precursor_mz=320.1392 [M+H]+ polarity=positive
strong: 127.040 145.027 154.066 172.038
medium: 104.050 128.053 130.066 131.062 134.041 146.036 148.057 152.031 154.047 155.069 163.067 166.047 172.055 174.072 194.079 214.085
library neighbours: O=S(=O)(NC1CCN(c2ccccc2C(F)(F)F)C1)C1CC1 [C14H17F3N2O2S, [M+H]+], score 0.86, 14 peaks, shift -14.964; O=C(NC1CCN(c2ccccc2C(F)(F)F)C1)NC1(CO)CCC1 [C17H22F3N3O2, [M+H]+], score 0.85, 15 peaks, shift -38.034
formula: C14H17F4N3O
fragments: 172.055 C11H7FN+; 131.062 C5H8FN2O+; 130.066 C6H9FNO+
smiles: O=C(NCCF)NC1CCN(c2ccccc2C(F)(F)F)C1
instrument: Bruker timsTOF Pro 2
collision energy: 60 eV
ccs: 164.0
